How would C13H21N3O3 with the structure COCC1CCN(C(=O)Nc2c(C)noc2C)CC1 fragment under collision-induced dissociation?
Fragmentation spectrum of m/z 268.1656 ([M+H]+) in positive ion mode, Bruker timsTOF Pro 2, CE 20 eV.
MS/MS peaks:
m/z	I(rel)
81.071	0.04
88.040	0.03
96.082	0.04
98.097	0.07
124.077	0.12
130.123	0.08
156.103	1.00
268.166	0.16
Ion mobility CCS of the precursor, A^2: 164.9
